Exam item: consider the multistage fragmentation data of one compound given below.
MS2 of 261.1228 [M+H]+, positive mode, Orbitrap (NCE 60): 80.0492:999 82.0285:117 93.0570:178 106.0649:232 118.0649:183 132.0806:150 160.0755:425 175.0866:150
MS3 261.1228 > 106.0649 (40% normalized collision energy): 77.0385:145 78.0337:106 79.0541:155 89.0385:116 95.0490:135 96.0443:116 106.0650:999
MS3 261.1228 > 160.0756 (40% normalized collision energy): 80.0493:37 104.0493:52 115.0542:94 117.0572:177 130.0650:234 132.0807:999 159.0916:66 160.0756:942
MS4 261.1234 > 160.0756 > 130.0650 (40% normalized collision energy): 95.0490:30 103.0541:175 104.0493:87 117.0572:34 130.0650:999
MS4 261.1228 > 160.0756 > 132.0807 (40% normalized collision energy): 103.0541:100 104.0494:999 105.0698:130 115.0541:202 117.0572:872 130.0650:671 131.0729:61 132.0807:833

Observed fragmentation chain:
C14H17N2O3+ -(C7H9NO3)-> C7H8N+
C14H17N2O3+ -(C4H7NO2)-> C10H10NO+ -(CH2O)-> C9H8N+
C14H17N2O3+ -(C4H7NO2)-> C10H10NO+ -(CO)-> C9H10N+
- Candidate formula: C14H16N2O3
- Candidate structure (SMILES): O=C(O)C1CCC(=O)N(C2CC2)C1c1ccncc1
- Compound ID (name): rac-(2R,3R)-1-cyclopropyl-6-oxo-2-(pyridin-4-yl)piperidine-3-carboxylic acid
